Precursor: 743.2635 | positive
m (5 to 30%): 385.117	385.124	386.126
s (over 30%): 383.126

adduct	[2M+Na]+
formula	C18H21ClN4O2
instrument	Bruker timsTOF Pro 2
collision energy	20 eV
ccs	264.4
